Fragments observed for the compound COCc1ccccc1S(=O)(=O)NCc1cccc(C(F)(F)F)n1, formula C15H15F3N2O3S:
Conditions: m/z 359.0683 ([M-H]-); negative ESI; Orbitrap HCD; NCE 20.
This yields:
64.9697 2 HO2S-
185.0272 8 C8H9O3S-
263.0792 4
359.0675 100 C15H14F3N2O3S-
